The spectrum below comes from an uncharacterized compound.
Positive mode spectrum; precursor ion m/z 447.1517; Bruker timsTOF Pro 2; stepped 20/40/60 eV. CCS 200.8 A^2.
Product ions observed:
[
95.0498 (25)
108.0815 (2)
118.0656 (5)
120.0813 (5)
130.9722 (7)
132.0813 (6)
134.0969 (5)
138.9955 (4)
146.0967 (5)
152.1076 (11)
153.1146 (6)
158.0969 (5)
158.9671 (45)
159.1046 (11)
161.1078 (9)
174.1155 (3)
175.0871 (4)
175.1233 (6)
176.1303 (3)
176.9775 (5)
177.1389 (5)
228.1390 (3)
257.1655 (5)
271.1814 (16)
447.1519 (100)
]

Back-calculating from [M+H]+, 447.1517 - 1.0073 yields a neutral mass of 446.1444 Da.
Against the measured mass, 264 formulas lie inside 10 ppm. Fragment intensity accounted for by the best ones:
C20H28ClFN2O4S +0.4 ppm, 94%
C12H28FN8O3PS2 -0.7 ppm, 94%
C19H28FN2O5PS +0.8 ppm, 94%
C23H27ClN2O3S +3.0 ppm, 94%
Tie-break: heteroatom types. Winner C23H27ClN2O3S (+3.0 ppm, RDBE 11); runner-up C20H28ClFN2O4S needs more element kinds.
Main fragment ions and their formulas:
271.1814 C17H23N2O+, loss of C6H5ClO2S
161.1078 C10H13N2+, loss of C13H15ClO3S
159.1046 C11H13N+, loss of C12H15ClNO3S
158.9671 C6H4ClOS+, loss of C17H24N2O2
153.1146 C9H15NO+, loss of C14H13ClNO2S
152.1076 C9H14NO+, loss of C14H14ClNO2S
132.0813 C9H10N+, loss of C14H18ClNO3S
130.9722 C5H4ClS+, loss of C18H24N2O3
95.0498 C6H7O+, loss of C17H21ClN2O2S
Cleaved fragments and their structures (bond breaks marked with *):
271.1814 *C1(C(=O)N2CCCN(c3ccccc3)CC2)CCCC1
159.1046 *CCCN(CC*)c1ccccc1
95.0498 *C(=O)C1(*)CCCC1
The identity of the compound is O=C(N1CCCN(c2ccccc2)CC1)C1(S(=O)(=O)c2ccc(Cl)cc2)CCCC1, formula C23H27ClN2O3S.
